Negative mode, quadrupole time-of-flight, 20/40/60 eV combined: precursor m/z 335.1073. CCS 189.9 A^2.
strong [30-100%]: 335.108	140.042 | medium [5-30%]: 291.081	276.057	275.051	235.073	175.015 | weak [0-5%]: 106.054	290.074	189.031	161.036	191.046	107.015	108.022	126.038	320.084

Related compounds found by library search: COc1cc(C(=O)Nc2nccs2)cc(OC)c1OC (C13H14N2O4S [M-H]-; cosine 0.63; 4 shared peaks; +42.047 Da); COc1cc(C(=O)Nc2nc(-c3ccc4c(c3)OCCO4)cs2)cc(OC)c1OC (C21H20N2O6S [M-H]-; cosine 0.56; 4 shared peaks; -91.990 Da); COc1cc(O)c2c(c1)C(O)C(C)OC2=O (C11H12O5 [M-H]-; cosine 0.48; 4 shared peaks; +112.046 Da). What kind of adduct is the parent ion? [M-H]-. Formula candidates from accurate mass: C16H20N2O4S (+0.6 ppm), C15H25ClO4S (-4.9 ppm), C20H12N6 (+6.6 ppm), C12H16N8O2S (+8.6 ppm), C13H21ClF4O3 (+9.0 ppm); 75 CHNOPSFCl formulas within 10 ppm. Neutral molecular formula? C16H20N2O4S. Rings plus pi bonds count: 8. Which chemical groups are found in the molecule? amide; alcohol; methoxy; benzene ring; thiazole. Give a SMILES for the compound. CCc1nc(NC(=O)c2ccc(OC)c(OCCO)c2)sc1C.
